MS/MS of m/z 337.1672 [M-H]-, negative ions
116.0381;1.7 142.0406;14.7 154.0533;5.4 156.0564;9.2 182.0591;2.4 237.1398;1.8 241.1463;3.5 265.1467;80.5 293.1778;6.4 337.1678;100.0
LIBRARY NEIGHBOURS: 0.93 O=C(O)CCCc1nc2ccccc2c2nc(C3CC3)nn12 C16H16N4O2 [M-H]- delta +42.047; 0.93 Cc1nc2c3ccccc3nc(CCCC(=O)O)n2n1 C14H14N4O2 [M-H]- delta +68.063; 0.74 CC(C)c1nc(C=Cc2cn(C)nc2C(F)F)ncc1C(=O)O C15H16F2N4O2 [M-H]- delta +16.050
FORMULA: C19H22N4O2
FRAGMENTS: 293.1778 C18H21N4-, 265.1467 C16H17N4-, 241.1463 C14H17N4-
GROUPS: carboxylic acid, benzene ring, pyrimidine
SMILES: O=C(O)CCCc1nc2ccccc2c2nc(C3CCCCC3)nn12
INSTRUMENT: Bruker timsTOF Pro 2
COLLISION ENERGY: stepped 20/40/60 eV
CCS: 190.3
